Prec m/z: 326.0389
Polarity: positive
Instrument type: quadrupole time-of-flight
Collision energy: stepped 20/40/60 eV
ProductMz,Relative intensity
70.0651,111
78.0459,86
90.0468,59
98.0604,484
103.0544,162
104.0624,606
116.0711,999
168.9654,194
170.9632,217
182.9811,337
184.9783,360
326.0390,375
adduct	[M+H]+
formula	C14H16BrNO3
groups	carboxylic acid, amide, benzene ring, pyrrolidine, aryl bromide
smiles	O=C(O)C1CCN(C(=O)CCc2ccccc2Br)C1
name	1-[3-(2-bromophenyl)propanoyl]pyrrolidine-3-carboxylic acid
